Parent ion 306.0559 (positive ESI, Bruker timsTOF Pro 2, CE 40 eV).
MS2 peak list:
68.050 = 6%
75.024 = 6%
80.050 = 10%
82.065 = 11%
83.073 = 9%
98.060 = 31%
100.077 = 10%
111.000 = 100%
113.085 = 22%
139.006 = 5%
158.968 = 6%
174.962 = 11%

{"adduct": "[M+H]+", "formula": "C12H16ClNO4S", "smiles": "COC1CC(CO)N(S(=O)(=O)c2cccc(Cl)c2)C1", "name": "[(2S,4S)-1-(3-chlorobenzenesulfonyl)-4-methoxypyrrolidin-2-yl]methanol"}
